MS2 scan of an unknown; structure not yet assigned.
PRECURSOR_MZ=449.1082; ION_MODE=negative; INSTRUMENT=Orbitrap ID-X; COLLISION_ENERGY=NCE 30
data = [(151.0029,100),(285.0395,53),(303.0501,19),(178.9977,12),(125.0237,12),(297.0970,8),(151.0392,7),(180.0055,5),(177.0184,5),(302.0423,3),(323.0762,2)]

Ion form [M-H]-; neutral M computed as 449.1082 + 1.0073 = 450.1155.
Within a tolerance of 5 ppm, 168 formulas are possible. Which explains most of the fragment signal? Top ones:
C15H23FN6O5S2 -0.1 ppm, 100%
C21H21F2N2O5P -0.3 ppm, 100%
C21H22O11 -1.6 ppm, 100%
Rather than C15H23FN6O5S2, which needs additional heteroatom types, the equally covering C21H22O11 is selected (-1.6 ppm, RDBE 11).
The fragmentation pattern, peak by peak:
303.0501 C15H11O7-, loss of an anhydro-deoxyhexose (C6H10O4)
297.0970 C14H17O7-, loss of C7H4O4
285.0395 C15H9O6-, loss of C6H12O5
180.0055 C8H4O5-, loss of C13H17O6
178.9977 C8H3O5-, loss of C13H18O6
177.0184 C9H5O4-, loss of C12H16O7
151.0392 C8H7O3-, loss of C13H14O8
151.0029 C7H3O4-, loss of C14H18O7
125.0237 C6H5O3-, loss of C15H16O8
All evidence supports C21H22O11 with the connectivity CC1OC(OC2C(=O)c3c(O)cc(O)cc3OC2c2ccc(O)c(O)c2)C(O)C(O)C1O.
